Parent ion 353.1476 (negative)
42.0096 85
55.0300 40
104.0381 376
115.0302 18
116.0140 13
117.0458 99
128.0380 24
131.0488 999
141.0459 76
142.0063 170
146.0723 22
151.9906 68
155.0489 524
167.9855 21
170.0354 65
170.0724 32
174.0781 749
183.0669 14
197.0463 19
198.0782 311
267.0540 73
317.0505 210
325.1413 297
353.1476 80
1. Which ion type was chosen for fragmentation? [M-H]-
2. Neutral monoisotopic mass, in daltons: 354.1553
3. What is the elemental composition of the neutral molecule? C16H18N8O2
4. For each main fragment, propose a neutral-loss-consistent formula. 174.0781 C8H8N5-; 170.0354 C9H4N3O-; 131.0488 C7H5N3-; 117.0458 C7H5N2-; 104.0381 C6H4N2-
5. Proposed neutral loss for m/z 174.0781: C8H9N3O2
6. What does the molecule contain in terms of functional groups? amide; benzene ring
7. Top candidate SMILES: O=C(Nc1cccc(-c2nnnn2C)c1)c1cn(CC2(C)COC2)nn1
8. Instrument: Orbitrap ID-X, MSn scans merged into one pseudo-MS2
9. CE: stepped or merged NCE 15/20/40/60
